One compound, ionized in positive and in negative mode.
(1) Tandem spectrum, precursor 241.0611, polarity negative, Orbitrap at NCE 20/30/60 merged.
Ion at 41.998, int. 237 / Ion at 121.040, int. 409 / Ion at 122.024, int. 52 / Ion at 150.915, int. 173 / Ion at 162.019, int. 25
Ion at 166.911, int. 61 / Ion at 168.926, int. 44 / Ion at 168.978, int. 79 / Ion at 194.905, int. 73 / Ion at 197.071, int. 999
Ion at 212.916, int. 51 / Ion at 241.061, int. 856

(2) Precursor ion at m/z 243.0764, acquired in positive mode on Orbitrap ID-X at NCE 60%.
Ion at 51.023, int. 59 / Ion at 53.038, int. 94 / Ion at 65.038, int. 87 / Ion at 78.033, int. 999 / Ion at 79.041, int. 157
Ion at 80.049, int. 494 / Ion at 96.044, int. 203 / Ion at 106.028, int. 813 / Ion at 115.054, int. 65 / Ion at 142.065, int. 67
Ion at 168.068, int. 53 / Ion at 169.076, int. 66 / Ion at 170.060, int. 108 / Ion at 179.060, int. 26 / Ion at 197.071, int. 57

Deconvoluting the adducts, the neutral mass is 242.0684 from 241.0611 as [M-H]-; 242.0691 from 243.0764 as [M+H]+.
Chemical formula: C13H10N2O3
What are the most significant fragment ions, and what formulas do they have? from the [M+H]+ precursor, 169.076 C11H9N2+; 106.028 C6H4NO+; 80.049 C5H6N+; 79.041 C5H5N+; 78.033 C5H4N+
Putative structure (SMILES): O=C(O)c1cccc(NC(=O)c2cccnc2)c1
Compound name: 3-[(pyridin-3-ylcarbonyl)amino]benzoic acid
